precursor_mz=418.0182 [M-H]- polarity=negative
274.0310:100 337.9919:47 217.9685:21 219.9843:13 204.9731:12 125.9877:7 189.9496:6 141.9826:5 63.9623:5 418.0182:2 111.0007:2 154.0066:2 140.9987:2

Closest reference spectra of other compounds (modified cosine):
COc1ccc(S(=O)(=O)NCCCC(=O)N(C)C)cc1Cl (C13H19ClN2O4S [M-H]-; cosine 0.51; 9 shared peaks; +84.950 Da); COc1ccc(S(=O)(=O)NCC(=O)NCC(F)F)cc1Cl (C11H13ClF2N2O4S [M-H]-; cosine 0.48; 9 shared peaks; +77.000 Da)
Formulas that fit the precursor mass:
C10H15Cl2N5O9 (+1.9 ppm), C16H18ClNO6S2 (-2.2 ppm), C18H6FN7O3S (+4.3 ppm); 132 CHNOPSFCl formulas within 5 ppm
Identify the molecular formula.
C16H18ClNO6S2
Substructures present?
sulfone, methoxy, sulfonamide, benzene ring, pyrrolidine, furan, aryl chloride
What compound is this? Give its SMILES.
COc1ccc(S(=O)(=O)N2CCC(S(=O)(=O)Cc3ccco3)C2)cc1Cl
Instrument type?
Orbitrap ID-X, MSn scans merged into one pseudo-MS2
CE:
NCE 15/20/40/60 merged
